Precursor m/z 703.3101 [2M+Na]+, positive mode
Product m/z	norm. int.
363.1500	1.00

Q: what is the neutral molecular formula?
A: C17H22F2N2O3
Q: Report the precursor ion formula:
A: C34H44F4N4NaO6+
Q: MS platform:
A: Bruker timsTOF Pro 2
Q: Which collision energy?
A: 20 eV
Q: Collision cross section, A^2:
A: 255.8
